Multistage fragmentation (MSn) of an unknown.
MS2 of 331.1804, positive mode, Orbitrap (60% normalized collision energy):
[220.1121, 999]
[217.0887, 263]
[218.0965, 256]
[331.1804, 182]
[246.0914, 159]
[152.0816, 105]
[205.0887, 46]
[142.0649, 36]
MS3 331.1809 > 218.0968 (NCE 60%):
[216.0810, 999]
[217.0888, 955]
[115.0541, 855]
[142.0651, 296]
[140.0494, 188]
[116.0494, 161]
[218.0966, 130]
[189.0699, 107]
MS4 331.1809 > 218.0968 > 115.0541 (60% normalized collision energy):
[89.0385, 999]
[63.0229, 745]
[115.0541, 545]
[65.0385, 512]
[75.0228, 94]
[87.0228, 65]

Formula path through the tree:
C22H23N2O+ -(C6H11NO)-> C16H12N+
{"adduct": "[M+H]+", "formula": "C22H22N2O", "smiles": "Cc1c(-c2ccccc2)nc2ccccc2c1C(=O)N1CCCCC1"}
